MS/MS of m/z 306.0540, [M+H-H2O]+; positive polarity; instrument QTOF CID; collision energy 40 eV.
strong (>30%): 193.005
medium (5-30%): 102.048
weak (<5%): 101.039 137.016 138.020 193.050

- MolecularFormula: C15H14ClNO5
- Precursor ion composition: C15H13ClNO4+
- Rings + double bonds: 9
- Connectivity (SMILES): c1(Cl)cccc2c(C)c(C(=O)N3CCOCC3C(=O)O)oc12
